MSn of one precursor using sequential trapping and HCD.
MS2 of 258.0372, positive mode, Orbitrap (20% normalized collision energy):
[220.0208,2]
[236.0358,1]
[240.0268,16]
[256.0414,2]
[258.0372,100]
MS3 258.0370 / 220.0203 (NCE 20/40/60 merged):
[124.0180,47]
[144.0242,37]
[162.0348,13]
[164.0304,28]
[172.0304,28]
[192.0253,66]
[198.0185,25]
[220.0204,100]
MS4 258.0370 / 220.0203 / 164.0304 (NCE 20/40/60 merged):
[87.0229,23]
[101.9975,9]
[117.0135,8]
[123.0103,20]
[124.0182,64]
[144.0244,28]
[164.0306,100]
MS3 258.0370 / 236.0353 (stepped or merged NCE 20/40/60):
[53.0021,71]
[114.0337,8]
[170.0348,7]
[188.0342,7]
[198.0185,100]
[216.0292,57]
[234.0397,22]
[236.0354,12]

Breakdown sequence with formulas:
C11H7F3NO3+, minus FH3O gives C11H4F2NO2+, minus C2O2 gives C9H4F2N+
- How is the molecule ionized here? [M+H]+
- Anyone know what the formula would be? C11H6F3NO3
- Annotated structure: O=C(O)c1c[nH]c2c(C(F)(F)F)cccc2c1=O
